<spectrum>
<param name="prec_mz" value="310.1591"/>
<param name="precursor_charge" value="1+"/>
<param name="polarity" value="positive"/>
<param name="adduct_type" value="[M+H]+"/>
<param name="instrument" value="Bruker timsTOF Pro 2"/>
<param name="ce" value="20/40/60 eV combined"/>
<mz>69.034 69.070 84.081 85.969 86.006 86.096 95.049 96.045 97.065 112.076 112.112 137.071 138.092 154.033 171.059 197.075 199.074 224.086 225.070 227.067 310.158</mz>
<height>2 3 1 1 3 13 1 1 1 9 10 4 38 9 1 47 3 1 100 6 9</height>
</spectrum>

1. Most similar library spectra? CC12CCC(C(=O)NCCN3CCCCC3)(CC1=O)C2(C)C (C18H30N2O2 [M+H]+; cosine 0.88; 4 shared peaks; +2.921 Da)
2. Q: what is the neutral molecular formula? C15H23N3O2S
3. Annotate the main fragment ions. 225.070 C10H13N2O2S+; 197.075 C9H13N2OS+; 154.033 C7H8NOS+; 138.092 C8H12NO+; 137.071 C7H9N2O+; 112.112 C7H14N+; 112.076 C6H10NO+; 86.096 C5H12N+
4. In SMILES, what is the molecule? N(C(=O)C(C)Sc1nc(O)cc(CCC)n1)C1CCCC1
